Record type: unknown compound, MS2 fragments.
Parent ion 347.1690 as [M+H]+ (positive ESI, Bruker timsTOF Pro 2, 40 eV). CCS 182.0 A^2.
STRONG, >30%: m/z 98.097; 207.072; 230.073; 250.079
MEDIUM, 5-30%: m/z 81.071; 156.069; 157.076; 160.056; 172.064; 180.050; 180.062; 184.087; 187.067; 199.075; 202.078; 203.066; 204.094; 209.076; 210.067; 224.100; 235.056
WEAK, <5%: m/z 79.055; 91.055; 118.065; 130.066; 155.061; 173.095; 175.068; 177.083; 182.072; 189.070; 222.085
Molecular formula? C18H20F2N4O
Functional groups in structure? urea; benzene ring; pyrazole
Structure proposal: Cc1ccccc1-n1ncc(NC(=O)NC23CCCC2C3)c1C(F)F
